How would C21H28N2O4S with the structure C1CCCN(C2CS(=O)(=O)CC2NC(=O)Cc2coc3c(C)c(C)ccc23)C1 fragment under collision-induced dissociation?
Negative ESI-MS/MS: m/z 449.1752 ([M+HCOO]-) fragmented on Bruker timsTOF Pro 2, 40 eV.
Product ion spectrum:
dominant (30-100%): 202.088 [C12H12NO2-] 228.103 [C14H14NO2-] 244.099 254.120 [C16H16NO2-] 318.081 [C16H16NO4S-] 403.169 [C21H27N2O4S-] | intermediate (5-30%): 339.209 [C21H27N2O2-]
Collision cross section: 201.2
